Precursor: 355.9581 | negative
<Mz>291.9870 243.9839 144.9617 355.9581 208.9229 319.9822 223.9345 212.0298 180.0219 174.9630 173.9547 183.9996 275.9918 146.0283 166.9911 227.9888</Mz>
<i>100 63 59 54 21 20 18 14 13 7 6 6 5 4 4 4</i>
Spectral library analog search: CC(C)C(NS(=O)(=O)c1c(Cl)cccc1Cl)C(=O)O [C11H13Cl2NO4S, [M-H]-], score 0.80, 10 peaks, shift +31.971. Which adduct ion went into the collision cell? [M-H]-. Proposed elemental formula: C11H13Cl2NO4S2. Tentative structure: c1cc(Cl)c(S(=O)(=O)NC(CCSC)C(=O)O)c(Cl)c1. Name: 2-(2,6-dichlorobenzenesulfonamido)-4-(methylsulfanyl)butanoic acid. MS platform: Bruker timsTOF Pro 2. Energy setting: 20 eV. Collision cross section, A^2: 168.0.
